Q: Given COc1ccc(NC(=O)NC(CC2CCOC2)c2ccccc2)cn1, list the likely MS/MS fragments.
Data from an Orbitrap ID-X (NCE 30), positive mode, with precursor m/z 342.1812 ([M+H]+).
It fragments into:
# Product m/z	Abundance	Ion
91.0540	0.04	C7H7+
115.0541	0.04	C9H7+
125.0708	0.13	C6H9N2O+
129.0697	0.73	C10H9+
131.0854	0.12	C10H11+
142.0776	0.04	C11H10+
145.1011	0.03	C11H13+
151.0500	1.00	C7H7N2O2+
157.1010	0.38	C12H13+
168.0768	0.38	C7H10N3O2+
